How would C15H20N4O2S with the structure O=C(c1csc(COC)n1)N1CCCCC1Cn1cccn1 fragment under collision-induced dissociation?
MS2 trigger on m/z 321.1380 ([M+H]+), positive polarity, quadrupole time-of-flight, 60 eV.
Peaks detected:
mz,intensity,formula
253.1012,43,C12H17N2O2S+
222.0821,82,C11H14N2OS+
158.0090,65,
156.0119,999,C6H6NO2S+
150.0916,48,
126.0005,35,C5H4NOS+
124.9933,42,
123.0013,21,C5H3N2S+
98.0059,111,C4H4NS+
96.9981,34,C4H3NS+
